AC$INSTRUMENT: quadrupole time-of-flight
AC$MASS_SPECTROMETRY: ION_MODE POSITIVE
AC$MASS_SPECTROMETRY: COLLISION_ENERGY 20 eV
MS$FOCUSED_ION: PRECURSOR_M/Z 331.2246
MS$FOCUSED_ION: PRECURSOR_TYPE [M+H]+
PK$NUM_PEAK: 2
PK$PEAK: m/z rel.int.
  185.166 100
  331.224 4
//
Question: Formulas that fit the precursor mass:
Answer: C9H28ClFN10 (+0.7 ppm), C17H26N6O (+1.6 ppm), C21H30O3 (-6.6 ppm), C14H30N6OS (-8.7 ppm); 17 CHNOPSFCl formulas within 10 ppm
Question: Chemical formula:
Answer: C17H26N6O
Question: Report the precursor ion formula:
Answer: C17H27N6O+
Question: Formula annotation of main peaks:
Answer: 185.166 C10H21N2O+
Question: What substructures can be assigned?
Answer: alcohol, tertiary amine, benzene ring, piperazine
Question: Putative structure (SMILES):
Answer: CCC(CO)N1CCN(C(C)c2nnnn2-c2ccccc2)CC1
